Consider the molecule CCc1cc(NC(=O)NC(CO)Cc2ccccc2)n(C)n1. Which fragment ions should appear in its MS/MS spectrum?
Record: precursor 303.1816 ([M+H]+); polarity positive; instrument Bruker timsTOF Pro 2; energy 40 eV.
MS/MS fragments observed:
91.0552	3
96.0563	4
98.0721	15
109.0771	3
111.0800	9
124.0514	27
126.1033	99
152.0829	100
